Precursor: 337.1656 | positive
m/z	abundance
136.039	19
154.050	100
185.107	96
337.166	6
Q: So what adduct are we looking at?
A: [M+H]+
Q: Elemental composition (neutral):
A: C19H20N4O2
Q: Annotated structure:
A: Cn1cc(-c2ccc(CCNC(=O)c3cccn(C)c3=O)cc2)cn1
Q: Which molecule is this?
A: 1-methyl-N-{2-[4-(1-methyl-1H-pyrazol-4-yl)phenyl]ethyl}-2-oxo-1,2-dihydropyridine-3-carboxamide
Q: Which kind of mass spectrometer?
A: Orbitrap ID-X
Q: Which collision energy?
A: NCE 30
